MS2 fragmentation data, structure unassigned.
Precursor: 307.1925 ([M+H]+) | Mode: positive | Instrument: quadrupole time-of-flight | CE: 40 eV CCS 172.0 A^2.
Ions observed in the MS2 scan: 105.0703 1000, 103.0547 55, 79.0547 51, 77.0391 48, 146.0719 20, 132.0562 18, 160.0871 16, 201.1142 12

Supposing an [M+H]+ ion, M works out to 307.1925 - 1.0073 = 306.1852 Da.
Taking C19H22N4 from the 17 candidates at 10 ppm (+2.5 ppm error, RDBE 11).
Given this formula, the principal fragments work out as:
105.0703 C8H9+, loss of C11H14N4
103.0547 C8H7+, loss of C11H16N4
79.0547 C6H7+, loss of C13H16N4
77.0391 C6H5+, loss of C13H18N4; phenyl
Cleavage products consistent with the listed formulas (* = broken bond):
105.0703 *Cc1ccc(C)cc1
103.0547 *Cc1ccc(C)cc1
79.0547 *c1ccc(*)cc1
77.0391 *c1ccc(*)cc1
In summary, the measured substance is Cc1ccc(CN2CCCN(c3ncccc3C#N)CC2)cc1, of composition C19H22N4.
